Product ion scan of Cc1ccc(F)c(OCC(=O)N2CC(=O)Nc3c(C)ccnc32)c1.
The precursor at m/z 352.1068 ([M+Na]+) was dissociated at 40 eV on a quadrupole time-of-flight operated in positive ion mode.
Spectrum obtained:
mz,intensity
94.0526,71
121.0747,87
128.0621,94
133.0858,71
137.0725,58
148.0895,150
161.0961,214
161.0988,84
163.0873,116
163.0898,114
170.0953,64
173.0580,58
176.0778,112
176.0848,130
179.1197,74
180.1253,66
204.0771,999
208.1212,73
226.0558,158
226.0651,74
